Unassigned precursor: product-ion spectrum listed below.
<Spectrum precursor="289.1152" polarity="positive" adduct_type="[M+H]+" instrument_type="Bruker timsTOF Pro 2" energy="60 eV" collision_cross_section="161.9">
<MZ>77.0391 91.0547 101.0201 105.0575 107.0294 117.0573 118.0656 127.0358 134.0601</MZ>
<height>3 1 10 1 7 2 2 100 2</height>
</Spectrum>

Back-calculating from [M+H]+, 289.1152 - 1.0073 yields a neutral mass of 288.1079 Da.
36 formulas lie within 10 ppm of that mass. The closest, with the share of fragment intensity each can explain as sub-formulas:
C16H14F2N2O +1.7 ppm, 100%
C13H15F3N2O2 -2.2 ppm, 100%
C8H13FN8O3 -5.3 ppm, 100%
C9H11F3N8 +7.1 ppm, 100%
C11H17FN4O2S +8.0 ppm, 100%
The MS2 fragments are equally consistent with C16H14F2N2O and with C9H11F3N8; C16H14F2N2O is the formula (+1.7 ppm, RDBE 10).
Breaking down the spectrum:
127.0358 C7H5F2+, loss of C9H10N2O
107.0294 C7H4F+, loss of C9H11FN2O
These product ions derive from O=C1NCCc2ccc(NCc3c(F)cccc3F)cc21, molecular formula C16H14F2N2O.
